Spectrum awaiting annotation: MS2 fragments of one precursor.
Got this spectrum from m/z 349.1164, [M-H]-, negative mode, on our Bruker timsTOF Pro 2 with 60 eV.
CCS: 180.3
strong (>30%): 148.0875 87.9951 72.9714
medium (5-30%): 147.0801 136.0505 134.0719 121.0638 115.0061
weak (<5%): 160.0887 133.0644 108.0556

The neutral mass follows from [M-H]- as 349.1164 + 1.0073 = 350.1237 Da.
formula_candidates=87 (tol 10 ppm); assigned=C15H19ClN6O2; error=-6.1 ppm; rdbe=9
Reading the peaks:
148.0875 C8H10N3-, loss of C7H8ClN3O2
136.0505 C6H6N3O-, loss of C9H12ClN3O
134.0719 C7H8N3-, loss of C8H10ClN3O2
115.0061 C4H4ClN2-, loss of C11H14N4O2
108.0556 C5H6N3-, loss of C10H12ClN3O2
Pieces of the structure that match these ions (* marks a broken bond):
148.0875 *CCC(*)c1nc(C2CC2)n[nH]1
134.0719 *CC(*)c1nc(C2CC2)n[nH]1
115.0061 *c1c(Cl)cnn1C
108.0556 *c1nc(C2CC2)n[nH]1
All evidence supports C15H19ClN6O2 with the connectivity Cn1ncc(Cl)c1C(=O)NCC1CCC(c2nc(C3CC3)n[nH]2)O1.
